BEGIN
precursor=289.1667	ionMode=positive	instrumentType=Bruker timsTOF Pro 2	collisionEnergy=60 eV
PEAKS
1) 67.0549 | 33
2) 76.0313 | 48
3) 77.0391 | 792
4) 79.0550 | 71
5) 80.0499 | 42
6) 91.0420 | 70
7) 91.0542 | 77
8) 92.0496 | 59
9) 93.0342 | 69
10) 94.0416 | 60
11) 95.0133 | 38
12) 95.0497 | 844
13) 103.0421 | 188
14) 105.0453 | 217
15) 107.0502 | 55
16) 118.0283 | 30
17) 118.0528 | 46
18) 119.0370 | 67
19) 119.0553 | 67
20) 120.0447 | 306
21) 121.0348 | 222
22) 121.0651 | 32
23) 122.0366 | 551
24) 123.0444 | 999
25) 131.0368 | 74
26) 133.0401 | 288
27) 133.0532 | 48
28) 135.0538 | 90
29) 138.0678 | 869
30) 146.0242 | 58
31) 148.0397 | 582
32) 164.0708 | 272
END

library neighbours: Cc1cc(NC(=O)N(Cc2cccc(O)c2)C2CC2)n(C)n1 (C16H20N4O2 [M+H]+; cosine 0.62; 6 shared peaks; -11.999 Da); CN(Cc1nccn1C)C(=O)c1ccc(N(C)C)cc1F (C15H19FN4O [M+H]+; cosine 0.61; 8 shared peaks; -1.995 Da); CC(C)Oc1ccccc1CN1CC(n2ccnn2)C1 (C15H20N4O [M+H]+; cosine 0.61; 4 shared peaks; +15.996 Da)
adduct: [M+H]+
formula: C15H20N4O2
fragments: 123.0444 C7H7O2+; 95.0497 C6H7O+; 91.0542 C7H7+; 79.0550 C6H7+; 77.0391 C6H5+
smiles: COc1ccc(-c2nnn(CC3(C)CCC3)n2)cc1OC
name: 5-(3,4-dimethoxyphenyl)-2-[(1-methylcyclobutyl)methyl]-2H-1,2,3,4-tetrazole
